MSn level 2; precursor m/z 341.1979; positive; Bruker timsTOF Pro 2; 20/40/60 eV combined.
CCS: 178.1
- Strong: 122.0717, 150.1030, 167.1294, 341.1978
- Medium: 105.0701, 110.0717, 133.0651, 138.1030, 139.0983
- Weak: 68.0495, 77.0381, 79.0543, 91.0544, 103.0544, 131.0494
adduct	[M+H]+
fragments	167.1294 C8H15N4+; 150.1030 C8H12N3+; 122.0717 C6H8N3+
formula	C19H24N4O2
name	N-[(5-cyclobutyl-4-methyl-4H-1,2,4-triazol-3-yl)methyl]-2-(3,4-dihydro-2H-1-benzopyran-4-yl)acetamide
smiles	Cn1c(CNC(=O)CC2CCOc3ccccc32)nnc1C1CCC1
